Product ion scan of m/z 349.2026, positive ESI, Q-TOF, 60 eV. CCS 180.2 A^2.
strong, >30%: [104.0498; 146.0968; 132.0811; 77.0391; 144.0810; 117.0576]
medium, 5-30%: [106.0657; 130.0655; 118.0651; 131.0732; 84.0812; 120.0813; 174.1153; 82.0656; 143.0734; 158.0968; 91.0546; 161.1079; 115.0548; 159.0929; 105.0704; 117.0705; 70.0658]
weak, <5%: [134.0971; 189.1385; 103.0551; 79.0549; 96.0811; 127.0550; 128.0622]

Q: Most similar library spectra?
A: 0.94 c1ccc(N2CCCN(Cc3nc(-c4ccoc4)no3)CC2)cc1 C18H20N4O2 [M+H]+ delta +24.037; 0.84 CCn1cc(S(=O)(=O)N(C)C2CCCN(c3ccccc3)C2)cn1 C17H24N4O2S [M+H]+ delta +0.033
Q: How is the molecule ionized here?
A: [M+H]+
Q: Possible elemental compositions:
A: C21H24N4O (+0.9 ppm), C15H26F2N4O3 (-5.7 ppm), C16H30FN2O3P (-7.1 ppm), C19H34Cl2O (-9.6 ppm); 36 CHNOPSFCl formulas within 10 ppm
Q: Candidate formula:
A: C21H24N4O
Q: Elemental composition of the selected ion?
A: C21H25N4O+
Q: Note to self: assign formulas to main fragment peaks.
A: 146.0968 C10H12N+, 132.0811 C9H10N+, 104.0498 C7H6N+
Q: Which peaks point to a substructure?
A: 77.0391 = phenyl
Q: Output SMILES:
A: Cn1c(CN2CCCN(c3ccccc3)CC2)nc2ccccc2c1=O
